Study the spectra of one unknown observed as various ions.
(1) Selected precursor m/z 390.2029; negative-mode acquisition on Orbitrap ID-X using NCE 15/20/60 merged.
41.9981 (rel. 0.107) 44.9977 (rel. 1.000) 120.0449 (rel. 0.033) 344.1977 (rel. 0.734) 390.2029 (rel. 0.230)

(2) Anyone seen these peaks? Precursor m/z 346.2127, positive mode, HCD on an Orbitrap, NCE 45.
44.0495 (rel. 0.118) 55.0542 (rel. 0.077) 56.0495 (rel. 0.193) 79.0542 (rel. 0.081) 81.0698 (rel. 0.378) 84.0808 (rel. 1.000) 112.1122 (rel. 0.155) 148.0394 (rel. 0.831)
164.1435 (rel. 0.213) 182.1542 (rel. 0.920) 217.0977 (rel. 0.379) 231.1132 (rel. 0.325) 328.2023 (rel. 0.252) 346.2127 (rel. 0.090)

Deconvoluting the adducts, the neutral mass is 345.2047 from 390.2029 as [M+HCOO]-; 345.2054 from 346.2127 as [M+H]+.
Formula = C19H27N3O3
Fragments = from the [M+HCOO]- precursor, 344.1977 C19H26N3O3-; 120.0449 C7H6NO-; 41.9981 CNO-
Smiles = O=C(NC1CCN(C2CCCCC2O)CC1)c1cccc(C(N)=O)c1
